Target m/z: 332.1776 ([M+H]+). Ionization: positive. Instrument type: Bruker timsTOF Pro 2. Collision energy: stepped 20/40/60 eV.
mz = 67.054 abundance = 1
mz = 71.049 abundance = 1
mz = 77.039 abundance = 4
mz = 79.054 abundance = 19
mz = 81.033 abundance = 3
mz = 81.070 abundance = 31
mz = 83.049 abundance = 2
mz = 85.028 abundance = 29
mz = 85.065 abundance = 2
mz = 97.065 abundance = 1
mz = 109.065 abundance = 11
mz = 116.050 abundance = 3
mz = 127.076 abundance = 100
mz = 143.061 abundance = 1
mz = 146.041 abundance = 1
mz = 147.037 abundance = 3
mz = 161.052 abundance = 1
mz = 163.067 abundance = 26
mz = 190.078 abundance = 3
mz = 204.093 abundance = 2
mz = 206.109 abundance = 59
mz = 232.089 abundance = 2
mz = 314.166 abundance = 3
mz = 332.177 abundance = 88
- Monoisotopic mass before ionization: 331.1696
- Molecular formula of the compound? C18H22FN3O2
- Precursor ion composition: C18H23FN3O2+
- Which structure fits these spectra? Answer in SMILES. N#Cc1ccc(N2CCN(C(=O)CCC3CCCO3)CC2)c(F)c1
